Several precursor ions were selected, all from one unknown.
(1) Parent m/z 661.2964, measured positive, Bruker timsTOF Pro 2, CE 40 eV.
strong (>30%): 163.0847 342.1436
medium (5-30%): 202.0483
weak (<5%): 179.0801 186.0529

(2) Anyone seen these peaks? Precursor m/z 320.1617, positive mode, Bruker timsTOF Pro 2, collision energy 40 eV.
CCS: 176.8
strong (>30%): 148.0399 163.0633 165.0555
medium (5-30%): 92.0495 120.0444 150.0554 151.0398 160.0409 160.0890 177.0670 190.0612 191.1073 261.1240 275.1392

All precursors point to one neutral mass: 319.1536 from 661.2964 as [2M+Na]+; 319.1544 from 320.1617 as [M+H]+.
Q: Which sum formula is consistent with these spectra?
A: C16H21N3O4
Q: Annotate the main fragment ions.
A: from the [2M+Na]+ precursor, 342.1436 C16H21N3NaO4+
Q: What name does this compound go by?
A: N-[4-(3,4-dimethoxyphenyl)-1,2,5-oxadiazol-3-yl]-2-ethylbutanamide
Q: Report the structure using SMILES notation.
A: CCC(CC)C(=O)Nc1nonc1-c1ccc(OC)c(OC)c1
